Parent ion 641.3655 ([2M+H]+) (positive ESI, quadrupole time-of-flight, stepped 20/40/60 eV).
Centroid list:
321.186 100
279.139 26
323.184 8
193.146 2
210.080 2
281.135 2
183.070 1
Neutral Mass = 320.1783
Fragments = 321.186 C15H25N6S+, 279.139 C12H19N6S+
Formula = C15H24N6S
Smiles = c1nnc(C2CCN(c3nc(C(C)C)ns3)CC2)n1C(C)C
Name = 1-[3-(propan-2-yl)-1,2,4-thiadiazol-5-yl]-4-[4-(propan-2-yl)-4H-1,2,4-triazol-3-yl]piperidine
